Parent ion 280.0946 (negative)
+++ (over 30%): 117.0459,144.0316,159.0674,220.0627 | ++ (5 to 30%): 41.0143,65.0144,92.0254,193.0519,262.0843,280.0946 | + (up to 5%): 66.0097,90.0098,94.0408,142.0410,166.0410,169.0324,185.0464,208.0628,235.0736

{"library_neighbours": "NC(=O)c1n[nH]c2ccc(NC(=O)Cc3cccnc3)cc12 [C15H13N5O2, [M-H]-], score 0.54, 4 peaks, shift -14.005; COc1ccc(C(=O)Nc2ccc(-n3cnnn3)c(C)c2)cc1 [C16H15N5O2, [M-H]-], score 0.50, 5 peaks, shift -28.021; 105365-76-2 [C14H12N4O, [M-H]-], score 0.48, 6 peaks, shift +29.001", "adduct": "[M-H]-", "neutral_mass": "281.1025", "candidate_formulas": "C9H16FN3O6 (-1.6 ppm), C13H11N7O (-2.2 ppm), C15H14F3NO (-3.1 ppm), C7H16ClF4N5 (-4.1 ppm); 15 CHNOPSFCl formulas within 5 ppm", "formula": "C13H11N7O", "smiles": "Nc1nccnc1C(=O)Nc1ccccc1-c1ncn[nH]1", "instrument": "Orbitrap ID-X, MSn scans merged into one pseudo-MS2", "collision_energy": "NCE 20/30/40/60 merged"}
